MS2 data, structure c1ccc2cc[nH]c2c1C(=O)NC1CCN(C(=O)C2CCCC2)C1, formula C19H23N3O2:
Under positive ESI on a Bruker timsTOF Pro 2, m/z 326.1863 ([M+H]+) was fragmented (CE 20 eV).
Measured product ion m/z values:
high, > 30 %: 326.187, 230.129, 144.045
low, ≤ 5 %: 240.102, 213.103, 184.134, 97.066, 69.071
Collision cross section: 182.9
